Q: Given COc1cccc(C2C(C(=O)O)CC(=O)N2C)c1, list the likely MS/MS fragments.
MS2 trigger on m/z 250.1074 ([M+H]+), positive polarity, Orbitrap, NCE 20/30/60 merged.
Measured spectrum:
**ABUNDANT, 30-100%** 58.0285 [C2H4NO+] 91.0539 [C7H7+] 145.0646 [C10H9O+] 147.0803 [C10H11O+] 172.0969 173.0598 [C11H9O2+] 232.0970 [C13H14NO3+] 250.1072 [C13H16NO4+]
